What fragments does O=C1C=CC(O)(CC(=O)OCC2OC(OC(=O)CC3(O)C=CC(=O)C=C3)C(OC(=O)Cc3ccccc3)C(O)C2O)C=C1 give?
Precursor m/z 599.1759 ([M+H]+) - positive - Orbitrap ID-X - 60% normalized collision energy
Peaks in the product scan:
53.0384:2.9(C4H5+) 65.0383:2.4(C5H5+) 69.0332:12.4(C4H5O+) 81.0332:8.7(C5H5O+) 85.0281:4.8(C4H5O2+) 91.0539:100.0(C7H7+) 95.0489:5.4(C6H7O+) 97.0282:7.1(C5H5O2+)
99.0438:4.7(C5H7O2+) 107.0488:9.4(C7H7O+) 109.0281:8.4(C6H5O2+) 123.0438:14.9(C7H7O2+) 127.0387:15.6(C6H7O3+) 133.0282:9.7(C8H5O2+) 145.0494:3.3(C6H9O4+) 151.0388:3.4(C8H7O3+)
